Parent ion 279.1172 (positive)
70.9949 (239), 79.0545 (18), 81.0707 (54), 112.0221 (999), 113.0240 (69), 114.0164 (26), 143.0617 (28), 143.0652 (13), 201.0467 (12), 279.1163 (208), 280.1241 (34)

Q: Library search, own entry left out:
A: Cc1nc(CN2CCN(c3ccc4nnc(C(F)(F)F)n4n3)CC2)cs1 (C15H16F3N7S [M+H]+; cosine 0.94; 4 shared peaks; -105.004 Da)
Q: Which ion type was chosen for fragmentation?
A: [M+H-H2O]+
Q: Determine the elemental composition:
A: C14H20N2O3S
Q: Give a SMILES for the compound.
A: Cc1nc(CN(C)C(=O)C2CCCC(C(=O)O)C2)cs1
Q: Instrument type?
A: Bruker timsTOF Pro 2
Q: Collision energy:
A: 20/40/60 eV combined
Q: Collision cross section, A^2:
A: 160.6
